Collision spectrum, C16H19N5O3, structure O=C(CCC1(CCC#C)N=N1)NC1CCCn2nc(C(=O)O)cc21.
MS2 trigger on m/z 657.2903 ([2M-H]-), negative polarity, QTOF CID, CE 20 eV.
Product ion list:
162.0668	38
206.0576	38
300.1345	85
328.1407	999
657.2904	128
